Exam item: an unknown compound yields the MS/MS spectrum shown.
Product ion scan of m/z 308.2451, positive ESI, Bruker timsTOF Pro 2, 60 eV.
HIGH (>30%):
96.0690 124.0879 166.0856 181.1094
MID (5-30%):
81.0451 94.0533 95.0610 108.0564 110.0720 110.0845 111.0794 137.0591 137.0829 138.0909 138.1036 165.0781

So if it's [M+H]+, the molecule itself is 308.2451 - 1.0073 = 307.2378 Da.
Accurate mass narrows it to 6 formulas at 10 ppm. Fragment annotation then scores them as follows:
C13H30FN5O2 -1.7 ppm, 19%
C16H29N5O +2.0 ppm, 100%
C14H34N3O2P -3.4 ppm, 19%
C15H33NO5 +6.3 ppm, 0%
C16H29N5O explains the most fragment signal, so it is taken as the formula (+2.0 ppm, 5 rings plus double bonds).
Given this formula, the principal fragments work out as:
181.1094 C8H13N4O+, loss of C8H17N
166.0856 C7H10N4O+, loss of C9H20N
138.1036 C7H12N3+, loss of C9H18N2O
124.0879 C6H10N3+, loss of C10H20N2O
108.0564 C5H6N3+, loss of C11H24N2O
96.0690 C5H8N2+, loss of C11H22N3O
94.0533 C5H6N2+, loss of C11H24N3O
Fragment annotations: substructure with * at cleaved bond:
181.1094 *C(=O)NCc1cnc(N(C)C)n1C
138.1036 *Cc1cnc(N(C)C)n1C
124.0879 *c1cnc(N(C)C)n1C
96.0690 *Cc1cnc(*)n1C
The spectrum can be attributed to 1-cycloheptyl-3-{[2-(dimethylamino)-1-methyl-1H-imidazol-5-yl]methyl}-1-methylurea, C16H29N5O, CN(C)c1ncc(CNC(=O)N(C)C2CCCCCC2)n1C.
